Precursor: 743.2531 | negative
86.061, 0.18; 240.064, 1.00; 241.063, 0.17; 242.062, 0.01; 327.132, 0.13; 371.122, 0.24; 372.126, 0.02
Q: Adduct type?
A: [2M-H]-
Q: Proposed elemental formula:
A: C17H19F3N2O4
Q: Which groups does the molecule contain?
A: carboxylic acid; amide; lactam; benzene ring; trifluoromethyl
Q: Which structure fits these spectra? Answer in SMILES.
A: CC(C)(C(=O)O)C(=O)NC1CC(=O)N(Cc2ccccc2C(F)(F)F)C1
Q: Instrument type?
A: Bruker timsTOF Pro 2
Q: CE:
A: 40 eV
Q: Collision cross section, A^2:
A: 246.6
